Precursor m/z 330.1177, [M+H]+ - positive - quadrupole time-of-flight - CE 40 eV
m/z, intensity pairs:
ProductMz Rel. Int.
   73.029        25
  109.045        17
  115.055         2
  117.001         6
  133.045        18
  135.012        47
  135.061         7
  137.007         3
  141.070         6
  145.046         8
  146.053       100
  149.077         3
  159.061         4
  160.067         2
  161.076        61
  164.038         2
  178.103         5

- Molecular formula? C15H20FNO4S
- What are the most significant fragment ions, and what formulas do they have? 161.076 C11H10F+; 146.053 C10H7F+; 145.046 C10H6F+; 141.070 C11H9+; 135.061 C9H8F+; 135.012 C4H7O3S+; 133.045 C9H6F+; 109.045 C7H6F+
- Rings/DBs: 6
- Identify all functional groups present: amide, sulfone, benzene ring, aryl fluoride
- Annotated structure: c1cc(F)ccc1C1OCCC1CNC(=O)CCS(C)(=O)=O
